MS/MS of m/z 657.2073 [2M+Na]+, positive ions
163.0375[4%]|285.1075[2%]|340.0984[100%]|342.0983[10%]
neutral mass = 317.1086
formula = C17H19NO3S
fragments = 340.0984 C17H19NNaO3S+, 163.0375 C7H8NaO3+
groups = carboxylic acid, amide, benzene ring, thiophene
name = rac-(1R,3S)-3-{[(1-benzothiophen-3-yl)methyl](methyl)carbamoyl}cyclopentane-1-carboxylic acid
smiles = CN(Cc1csc2ccccc12)C(=O)C1CCC(C(=O)O)C1
instrument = Bruker timsTOF Pro 2
collision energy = 20/40/60 eV combined
ccs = 240.9
